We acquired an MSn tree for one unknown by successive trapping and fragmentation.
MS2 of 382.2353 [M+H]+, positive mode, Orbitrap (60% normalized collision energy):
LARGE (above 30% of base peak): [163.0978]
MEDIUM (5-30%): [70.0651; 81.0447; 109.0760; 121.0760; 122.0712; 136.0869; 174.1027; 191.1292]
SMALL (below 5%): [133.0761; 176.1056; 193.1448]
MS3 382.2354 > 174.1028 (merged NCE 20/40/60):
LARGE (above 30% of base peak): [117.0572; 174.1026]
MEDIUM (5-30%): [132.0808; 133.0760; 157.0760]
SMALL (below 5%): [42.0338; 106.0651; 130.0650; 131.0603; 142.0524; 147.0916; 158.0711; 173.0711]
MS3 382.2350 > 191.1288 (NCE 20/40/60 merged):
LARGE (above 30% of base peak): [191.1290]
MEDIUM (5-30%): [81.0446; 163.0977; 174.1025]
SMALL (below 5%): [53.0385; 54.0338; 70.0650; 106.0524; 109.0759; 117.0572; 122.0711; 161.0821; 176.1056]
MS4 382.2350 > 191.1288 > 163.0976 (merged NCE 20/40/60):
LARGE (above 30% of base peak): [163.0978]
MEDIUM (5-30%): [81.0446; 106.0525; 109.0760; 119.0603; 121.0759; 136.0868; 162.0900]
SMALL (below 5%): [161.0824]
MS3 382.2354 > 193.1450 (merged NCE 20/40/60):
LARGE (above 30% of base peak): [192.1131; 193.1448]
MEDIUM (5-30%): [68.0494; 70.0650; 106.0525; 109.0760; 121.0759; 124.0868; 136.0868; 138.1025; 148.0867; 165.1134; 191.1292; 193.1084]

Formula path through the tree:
C20H28N7O+ -(C10H16N4O)-> C10H12N3+
C20H28N7O+ -(C10H13N3O)-> C10H15N4+ -(C2H4)-> C8H11N4+
C20H28N7O+ -(C10H11N3O)-> C10H17N4+
Question: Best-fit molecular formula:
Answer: C20H27N7O
Question: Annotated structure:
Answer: Cc1nc(C(=O)N2CCn3nc(C4CC4)cc3C2)nc(N2CCC(N)C2)c1C
